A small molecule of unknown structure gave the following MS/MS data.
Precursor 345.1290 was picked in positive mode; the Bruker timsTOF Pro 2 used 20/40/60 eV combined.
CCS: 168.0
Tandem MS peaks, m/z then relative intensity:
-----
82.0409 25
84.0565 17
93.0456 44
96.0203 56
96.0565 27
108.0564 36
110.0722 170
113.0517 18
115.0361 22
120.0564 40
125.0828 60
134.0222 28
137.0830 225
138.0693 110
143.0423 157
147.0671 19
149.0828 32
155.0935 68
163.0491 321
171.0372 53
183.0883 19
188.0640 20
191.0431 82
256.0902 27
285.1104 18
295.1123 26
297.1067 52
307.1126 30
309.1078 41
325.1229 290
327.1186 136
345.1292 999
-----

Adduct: [M+H]+
Formula: C13H15F3N6O2
Name: 2-[5-methyl-3-(trifluoromethyl)-1H-pyrazol-1-yl]-N-[(2R,3S)-2-(1H-1,2,4-triazol-5-yl)oxolan-3-yl]acetamide
Smiles: c1(C(F)(F)F)cc(C)n(CC(=O)NC2CCOC2c2ncn[nH]2)n1
